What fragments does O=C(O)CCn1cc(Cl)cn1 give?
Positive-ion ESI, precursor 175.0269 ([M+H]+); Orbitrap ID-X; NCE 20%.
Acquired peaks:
- medium, 5-30%: 73.028 / 103.005 / 175.027
- strong, above 30% of base peak: 55.018 / 157.016
